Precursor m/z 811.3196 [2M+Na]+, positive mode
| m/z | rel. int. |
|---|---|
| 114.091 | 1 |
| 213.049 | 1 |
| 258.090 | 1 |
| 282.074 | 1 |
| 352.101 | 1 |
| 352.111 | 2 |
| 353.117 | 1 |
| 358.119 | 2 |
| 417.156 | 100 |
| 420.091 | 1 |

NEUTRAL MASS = 394.1641
FORMULA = C21H22N4O4
SMILES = N(CC(=O)N(CC)CC(=O)Nc1ccc2c(c1)OCCO2)c1ccc(C#N)cc1
INSTRUMENT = Bruker timsTOF Pro 2
COLLISION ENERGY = 40 eV
CCS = 268.0
